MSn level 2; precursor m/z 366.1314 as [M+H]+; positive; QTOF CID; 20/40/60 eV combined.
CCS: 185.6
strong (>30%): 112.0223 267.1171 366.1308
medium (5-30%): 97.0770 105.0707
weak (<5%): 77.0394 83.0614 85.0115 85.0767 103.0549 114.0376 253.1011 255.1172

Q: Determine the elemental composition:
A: C17H23N3O2S2
Q: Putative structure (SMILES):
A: Cc1ccc(C)c(S(=O)(=O)N2CCN(Cc3ncc(C)s3)CC2)c1
Q: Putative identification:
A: 1-(2,5-dimethylbenzenesulfonyl)-4-[(5-methyl-1,3-thiazol-2-yl)methyl]piperazine
